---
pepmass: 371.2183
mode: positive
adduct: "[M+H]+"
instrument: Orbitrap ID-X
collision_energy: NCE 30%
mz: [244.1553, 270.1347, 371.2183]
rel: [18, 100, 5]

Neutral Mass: 370.2117
Formula: C19H26N6O2
Fragments: 270.1347 C14H16N5O+, 244.1553 C13H18N5+
Rdbe: 10
Groups: urea, piperidine
Name: 4-{6-cyclopropyl-[1,2,4]triazolo[4,3-b]pyridazin-3-yl}-N-(oxan-4-yl)piperidine-1-carboxamide
Smiles: O=C(NC1CCOCC1)N1CCC(c2nnc3ccc(C4CC4)nn23)CC1
